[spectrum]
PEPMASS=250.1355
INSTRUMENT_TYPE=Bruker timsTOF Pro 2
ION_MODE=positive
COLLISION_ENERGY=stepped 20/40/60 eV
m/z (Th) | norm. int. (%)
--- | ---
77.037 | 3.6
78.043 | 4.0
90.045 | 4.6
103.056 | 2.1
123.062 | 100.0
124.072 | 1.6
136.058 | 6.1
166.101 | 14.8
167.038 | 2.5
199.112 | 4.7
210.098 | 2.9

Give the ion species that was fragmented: [M+H]+
Write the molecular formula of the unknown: C13H16FN3O
Which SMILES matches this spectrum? Cc1nnc(CN(C)Cc2cc(F)ccc2C)o1
